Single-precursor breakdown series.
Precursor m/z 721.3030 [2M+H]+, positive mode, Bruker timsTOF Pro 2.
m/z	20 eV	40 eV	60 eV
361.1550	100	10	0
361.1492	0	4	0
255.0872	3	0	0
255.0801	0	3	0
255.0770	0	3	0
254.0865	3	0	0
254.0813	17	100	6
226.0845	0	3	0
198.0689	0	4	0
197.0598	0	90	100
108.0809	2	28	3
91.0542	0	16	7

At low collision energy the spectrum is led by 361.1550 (C22H21N2O3+); at high energy, 197.0598 (C13H9O2+) takes over.
{"formula": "C22H20N2O3", "smiles": "c1(C(=O)NCC(=O)NCc2ccccc2)ccc(Oc2ccccc2)cc1"}
